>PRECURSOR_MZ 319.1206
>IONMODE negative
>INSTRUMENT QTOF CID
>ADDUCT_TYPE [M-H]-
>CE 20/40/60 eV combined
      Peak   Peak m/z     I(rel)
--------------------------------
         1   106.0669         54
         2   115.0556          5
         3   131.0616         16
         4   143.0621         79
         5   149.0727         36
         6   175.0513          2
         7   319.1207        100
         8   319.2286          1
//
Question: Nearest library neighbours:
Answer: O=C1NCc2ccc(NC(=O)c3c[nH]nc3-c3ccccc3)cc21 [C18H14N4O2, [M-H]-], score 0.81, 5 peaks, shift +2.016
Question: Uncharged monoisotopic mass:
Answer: 320.1273
Question: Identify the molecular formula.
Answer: C18H16N4O2
Question: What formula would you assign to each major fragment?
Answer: 149.0727 C8H9N2O-, 143.0621 C9H7N2-, 106.0669 C7H8N-
Question: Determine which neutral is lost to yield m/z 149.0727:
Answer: C10H6N2O
Question: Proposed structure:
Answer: Cc1cc(NC(=O)c2c[nH]nc2-c2ccccc2)ccc1C(N)=O
